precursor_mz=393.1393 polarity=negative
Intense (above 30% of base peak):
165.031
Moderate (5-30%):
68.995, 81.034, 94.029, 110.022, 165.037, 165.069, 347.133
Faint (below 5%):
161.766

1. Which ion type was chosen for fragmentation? [M+HCOO]-
2. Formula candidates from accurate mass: C14H19F3N4O3 (+0.5 ppm), C19H22ClFN2O (+1.8 ppm), C15H24O9 (-2.7 ppm), C22H21ClN2 (+5.1 ppm), C15H28Cl2F2O2 (-6.7 ppm); 72 CHNOPSFCl formulas within 10 ppm
3. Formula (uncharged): C14H19F3N4O3
4. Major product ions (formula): 347.133 C14H18F3N4O3-; 165.031 C7H5N2O3-; 110.022 C3H3F3N-; 81.034 C5H5O-; 68.995 CF3-
5. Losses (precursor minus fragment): CH2O2 (formic acid from the adduct) to 347.133
6. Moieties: amide; tertiary amine; urea; piperazine; furan; trifluoromethyl
7. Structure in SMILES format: CC(N1CCN(C(=O)NCc2ccc(C(N)=O)o2)CC1)C(F)(F)F
8. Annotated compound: N-[(5-carbamoylfuran-2-yl)methyl]-4-(1,1,1-trifluoropropan-2-yl)piperazine-1-carboxamide
9. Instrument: Bruker timsTOF Pro 2
10. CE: 40 eV
11. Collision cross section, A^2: 193.4
